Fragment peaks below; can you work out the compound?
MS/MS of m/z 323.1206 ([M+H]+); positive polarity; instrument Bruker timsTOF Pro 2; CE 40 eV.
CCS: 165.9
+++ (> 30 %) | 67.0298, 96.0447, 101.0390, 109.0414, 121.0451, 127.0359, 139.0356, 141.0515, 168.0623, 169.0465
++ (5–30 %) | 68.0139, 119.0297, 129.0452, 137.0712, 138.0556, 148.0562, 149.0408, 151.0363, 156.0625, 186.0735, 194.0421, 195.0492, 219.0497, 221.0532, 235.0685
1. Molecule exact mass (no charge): 322.1129
2. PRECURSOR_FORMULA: C16H17F2N2O3+
3. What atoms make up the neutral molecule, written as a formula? C16H16F2N2O3
4. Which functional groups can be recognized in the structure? amide, benzene ring, aryl fluoride
5. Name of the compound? N-[3-(2,6-difluorophenyl)oxetan-3-yl]-3-ethyl-5-methyl-1,2-oxazole-4-carboxamide
6. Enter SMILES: c1ccc(F)c(C2(NC(=O)c3c(CC)noc3C)COC2)c1F
